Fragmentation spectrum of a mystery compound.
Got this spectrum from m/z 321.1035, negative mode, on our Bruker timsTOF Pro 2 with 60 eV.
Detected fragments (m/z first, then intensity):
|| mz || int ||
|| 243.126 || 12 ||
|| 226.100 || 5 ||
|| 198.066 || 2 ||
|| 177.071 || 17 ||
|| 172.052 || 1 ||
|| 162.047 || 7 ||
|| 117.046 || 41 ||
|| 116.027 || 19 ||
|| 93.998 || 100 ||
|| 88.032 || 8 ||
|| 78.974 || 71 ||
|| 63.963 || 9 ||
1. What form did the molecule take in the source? [M-H]-
2. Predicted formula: C14H18N4O3S
3. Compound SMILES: CS(=O)(=O)NC1CCCN(C(=O)c2n[nH]c3ccccc23)C1
